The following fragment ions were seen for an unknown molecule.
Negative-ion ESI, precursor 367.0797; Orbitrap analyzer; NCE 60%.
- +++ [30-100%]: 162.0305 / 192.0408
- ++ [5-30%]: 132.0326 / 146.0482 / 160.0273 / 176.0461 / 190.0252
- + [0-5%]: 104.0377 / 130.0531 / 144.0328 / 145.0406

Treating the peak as [M-H]- leaves a neutral of 367.0797 + 1.0073 = 368.0870 Da.
Q: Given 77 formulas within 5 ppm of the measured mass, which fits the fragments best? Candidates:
C16H12N6O5 +0.2 ppm, 100%
C14H14F2N6O2S +0.7 ppm, 100%
C13H16ClF3N4O3 +1.8 ppm, 100%
C11H13ClN10O3 +2.5 ppm, 100%
C13H13FN6O6 -2.9 ppm, 100%
Equal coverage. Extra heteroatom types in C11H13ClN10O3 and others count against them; C16H12N6O5 stands (+0.2 ppm, RDBE 14).
Peak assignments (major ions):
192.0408 C8H6N3O3-, loss of C8H5N3O2
190.0252 C8H4N3O3-, loss of C8H7N3O2
176.0461 C8H6N3O2-, loss of C8H5N3O3
162.0305 C7H4N3O2-, loss of C9H7N3O3
130.0531 C8H6N2-, loss of C8H5N4O5
What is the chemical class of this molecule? Benzimidazoles
Solution: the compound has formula C16H12N6O5 and SMILES O=[N+]([O-])c1ccc2nc(COCc3nc4ccc([N+](=O)[O-])cc4[nH]3)[nH]c2c1.
